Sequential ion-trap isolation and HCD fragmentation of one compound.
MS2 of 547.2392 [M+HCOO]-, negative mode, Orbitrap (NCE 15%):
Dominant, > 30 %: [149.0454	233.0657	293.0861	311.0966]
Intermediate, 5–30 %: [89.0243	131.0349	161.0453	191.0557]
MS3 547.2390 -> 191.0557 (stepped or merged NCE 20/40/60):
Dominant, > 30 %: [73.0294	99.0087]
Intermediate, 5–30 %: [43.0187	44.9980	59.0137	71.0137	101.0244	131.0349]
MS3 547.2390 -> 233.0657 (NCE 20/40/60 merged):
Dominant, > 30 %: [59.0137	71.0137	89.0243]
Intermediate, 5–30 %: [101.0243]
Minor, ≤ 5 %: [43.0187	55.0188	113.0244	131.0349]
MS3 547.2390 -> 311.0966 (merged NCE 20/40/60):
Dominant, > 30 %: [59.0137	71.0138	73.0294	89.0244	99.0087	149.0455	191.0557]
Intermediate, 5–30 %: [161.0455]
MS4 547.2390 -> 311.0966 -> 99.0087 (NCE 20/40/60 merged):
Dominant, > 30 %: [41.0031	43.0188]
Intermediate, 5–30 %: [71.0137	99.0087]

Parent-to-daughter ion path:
C25H39O13- -(C18H28O7)-> C7H11O6-
C25H39O13- -(C16H26O6)-> C9H13O7-
C25H39O13- -(C14H20O3)-> C11H19O10- -(C7H16O7)-> C4H3O3-
What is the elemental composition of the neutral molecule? C24H38O11. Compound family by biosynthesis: Terpenoids > Apocarotenoids. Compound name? Salvionoside B. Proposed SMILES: CC1=CC(=O)CC(C)(C)C1C=CC(C)OC1OC(CO)C(O)C(O)C1OC1OCC(O)(CO)C1O. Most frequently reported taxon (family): Fabaceae.
